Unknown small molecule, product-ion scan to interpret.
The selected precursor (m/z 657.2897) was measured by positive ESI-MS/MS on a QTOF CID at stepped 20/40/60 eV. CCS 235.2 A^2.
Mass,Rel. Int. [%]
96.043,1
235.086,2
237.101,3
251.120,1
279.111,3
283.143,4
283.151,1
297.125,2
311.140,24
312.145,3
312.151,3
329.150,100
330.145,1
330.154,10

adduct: [2M+H]+
formula: C18H20N2O4
smiles: COCc1cccc(C=Cc2nc(C)c(CCC(=O)O)c(=O)[nH]2)c1
